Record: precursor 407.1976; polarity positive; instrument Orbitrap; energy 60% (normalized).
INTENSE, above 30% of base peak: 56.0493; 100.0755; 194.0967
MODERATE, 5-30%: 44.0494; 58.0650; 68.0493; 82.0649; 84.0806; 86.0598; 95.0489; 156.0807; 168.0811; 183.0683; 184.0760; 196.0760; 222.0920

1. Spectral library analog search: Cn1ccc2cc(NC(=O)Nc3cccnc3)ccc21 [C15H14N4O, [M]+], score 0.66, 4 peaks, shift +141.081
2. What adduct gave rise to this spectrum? [M+H]+
3. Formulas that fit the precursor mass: C15H28FN6O4P (+2.4 ppm), C24H26N2O4 (+2.6 ppm), C19H32FO6P (-4.3 ppm), C20H32ClFO5 (-4.7 ppm); 55 CHNOPSFCl formulas within 5 ppm
4. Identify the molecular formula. C24H26N2O4
5. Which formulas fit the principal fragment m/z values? 194.0967 C14H12N+, 100.0755 C5H10NO+, 56.0493 C3H6N+
6. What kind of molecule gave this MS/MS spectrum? Organoheterocyclic compounds > Indoles and derivatives > Carbazoles
7. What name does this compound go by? carvedilol
8. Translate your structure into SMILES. COc1ccccc1OCCNCC(O)COc1cccc2[nH]c3ccccc3c12
